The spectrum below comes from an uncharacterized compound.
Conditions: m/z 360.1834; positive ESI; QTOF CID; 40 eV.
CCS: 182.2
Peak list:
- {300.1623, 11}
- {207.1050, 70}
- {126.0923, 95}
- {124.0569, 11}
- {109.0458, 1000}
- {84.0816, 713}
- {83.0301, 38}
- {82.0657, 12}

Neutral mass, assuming [M+H]+: 360.1834 - 1.0073 = 359.1761 Da.
Of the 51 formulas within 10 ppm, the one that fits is C18H22FN5O2 (+1.0 ppm, RDBE 10).
Formulas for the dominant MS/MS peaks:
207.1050 C10H12FN4+, loss of C8H11NO2
126.0923 C7H12NO+, loss of C11H11FN4O
109.0458 C7H6F+, loss of C11H17N5O2; fluorobenzyl
84.0816 C5H10N+, loss of C13H13FN4O2
Taken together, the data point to CC(=O)N1CCC(C)(C(=O)Nc2nnn(Cc3ccccc3F)c2C)C1 (C18H22FN5O2).
